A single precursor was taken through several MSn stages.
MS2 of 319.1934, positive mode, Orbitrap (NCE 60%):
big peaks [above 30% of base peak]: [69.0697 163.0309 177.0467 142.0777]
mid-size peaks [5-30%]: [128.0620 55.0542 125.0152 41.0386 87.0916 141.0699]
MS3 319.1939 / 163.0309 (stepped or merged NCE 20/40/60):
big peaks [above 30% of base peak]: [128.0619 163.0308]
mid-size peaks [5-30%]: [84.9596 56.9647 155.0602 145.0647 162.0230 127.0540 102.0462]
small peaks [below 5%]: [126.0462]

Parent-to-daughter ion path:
C19H28ClN2+, minus C9H20N2 gives C10H8Cl+
Name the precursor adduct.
[M+H]+
Give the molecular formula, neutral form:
C19H27ClN2
Proposed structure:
CC1(C)CCC(CN2CCNCC2)=C(c2ccc(Cl)cc2)C1
